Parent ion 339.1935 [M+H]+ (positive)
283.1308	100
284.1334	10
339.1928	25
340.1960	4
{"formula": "C18H22N6O", "rdbe": "11", "smiles": "Cc1c(C(=O)Nc2cccc(-c3nncn3C)c2)cnn1C(C)(C)C", "name": "1-tert-butyl-5-methyl-N-[3-(4-methyl-4H-1,2,4-triazol-3-yl)phenyl]-1H-pyrazole-4-carboxamide", "instrument": "Bruker timsTOF Pro 2", "collision_energy": "20 eV", "ccs": "194.2"}
